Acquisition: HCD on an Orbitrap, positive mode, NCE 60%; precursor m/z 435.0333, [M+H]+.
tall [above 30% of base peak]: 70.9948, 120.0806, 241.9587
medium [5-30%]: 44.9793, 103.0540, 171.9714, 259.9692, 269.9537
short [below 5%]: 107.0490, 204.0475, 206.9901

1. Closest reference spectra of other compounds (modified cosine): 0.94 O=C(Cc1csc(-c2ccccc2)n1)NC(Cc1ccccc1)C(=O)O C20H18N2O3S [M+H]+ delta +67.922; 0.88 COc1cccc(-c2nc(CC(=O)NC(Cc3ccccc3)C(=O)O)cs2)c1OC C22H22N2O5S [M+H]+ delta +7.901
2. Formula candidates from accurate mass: C15H12F6O6S (+0.3 ppm), C20H16Cl2N2O3S (+0.4 ppm), C17H17Cl2FN2O4S (-2.3 ppm), C16H14ClF3N4OS2 (+2.4 ppm), C17H7N8O5P (-3.9 ppm); 187 CHNOPSFCl formulas within 5 ppm
3. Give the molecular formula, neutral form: C20H16Cl2N2O3S
4. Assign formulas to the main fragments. 269.9537 C11H6Cl2NOS+, 241.9587 C10H6Cl2NS+, 120.0806 C8H10N+, 103.0540 C8H7+
5. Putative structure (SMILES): O=C(Cc1csc(-c2c(Cl)cccc2Cl)n1)NC(Cc1ccccc1)C(=O)O
